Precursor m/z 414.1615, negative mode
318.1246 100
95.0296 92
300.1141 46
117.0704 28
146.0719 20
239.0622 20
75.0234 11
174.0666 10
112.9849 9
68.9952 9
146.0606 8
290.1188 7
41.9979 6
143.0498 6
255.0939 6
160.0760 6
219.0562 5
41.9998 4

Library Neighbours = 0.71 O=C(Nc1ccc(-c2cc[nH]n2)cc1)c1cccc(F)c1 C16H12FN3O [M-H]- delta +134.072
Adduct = [M-H]-
Candidate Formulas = C11H26ClN9O6 (-1.6 ppm), C25H22FN3O2 (-2.0 ppm), C12H26F5N5O3S (+2.7 ppm); 64 CHNOPSFCl formulas within 5 ppm
Formula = C25H22FN3O2
Diagnostic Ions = 41.9979 = cyanate
Smiles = CC(=NNC(=O)C1CC1c1ccccc1)c1cccc(NC(=O)c2ccccc2F)c1
Instrument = Orbitrap ID-X
Collision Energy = 45% (normalized)
